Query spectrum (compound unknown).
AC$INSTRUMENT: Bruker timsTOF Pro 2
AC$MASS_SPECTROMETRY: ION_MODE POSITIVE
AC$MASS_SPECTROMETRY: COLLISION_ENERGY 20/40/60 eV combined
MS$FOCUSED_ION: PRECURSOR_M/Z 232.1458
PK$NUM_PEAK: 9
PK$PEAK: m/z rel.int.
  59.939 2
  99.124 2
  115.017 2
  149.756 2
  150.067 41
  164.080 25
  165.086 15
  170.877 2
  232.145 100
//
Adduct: [M+H-H2O]+
Formula: C13H19N3O2
Smiles: Cc1nc(O)c2c(n1)CN(CC(O)C1CCC1)C2
